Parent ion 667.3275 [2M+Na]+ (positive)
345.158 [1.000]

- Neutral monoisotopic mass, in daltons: 322.1681
- Give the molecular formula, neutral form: C20H22N2O2
- Which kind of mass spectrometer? Bruker timsTOF Pro 2
- Which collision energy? 40 eV
- CCS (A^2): 258.6
